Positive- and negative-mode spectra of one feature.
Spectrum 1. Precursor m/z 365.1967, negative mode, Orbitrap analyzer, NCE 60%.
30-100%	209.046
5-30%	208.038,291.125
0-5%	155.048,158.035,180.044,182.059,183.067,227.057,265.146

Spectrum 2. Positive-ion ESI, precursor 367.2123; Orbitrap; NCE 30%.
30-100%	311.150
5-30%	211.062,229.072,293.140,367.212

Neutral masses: 366.2040 from 365.1967 as [M-H]-; 366.2050 from 367.2123 as [M+H]+.
MolecularFormula: C21H26N4O2. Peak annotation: from the [M+H]+ precursor, 311.150 C17H19N4O2+; 293.140 C17H17N4O+; 229.072 C11H9N4O2+; 211.062 C11H7N4O+. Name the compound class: Benzodiazines. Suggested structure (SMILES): CCC(C)OC(=O)c1c(N)n(C2CCCCC2)c2nc3ccccc3nc12.
